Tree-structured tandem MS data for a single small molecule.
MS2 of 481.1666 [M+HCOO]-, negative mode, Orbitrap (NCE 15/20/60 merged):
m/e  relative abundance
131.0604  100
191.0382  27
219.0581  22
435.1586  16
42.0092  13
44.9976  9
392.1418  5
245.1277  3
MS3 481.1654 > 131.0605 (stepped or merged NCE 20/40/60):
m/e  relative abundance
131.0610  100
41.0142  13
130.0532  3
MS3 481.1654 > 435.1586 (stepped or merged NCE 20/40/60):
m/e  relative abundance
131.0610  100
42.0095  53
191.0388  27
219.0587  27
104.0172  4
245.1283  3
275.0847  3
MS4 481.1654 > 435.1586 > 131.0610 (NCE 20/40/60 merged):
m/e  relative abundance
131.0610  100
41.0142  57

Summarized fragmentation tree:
C23H25N6O4S- -(CH2O2)-> C22H23N6O2S-
Formula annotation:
C22H24N6O2S
What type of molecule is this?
Azoles / Tetrazoles
In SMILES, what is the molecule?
COc1ccc2c(CCNC(=O)C(C)Sc3nnnn3-c3cccc(C)c3)c[nH]c2c1
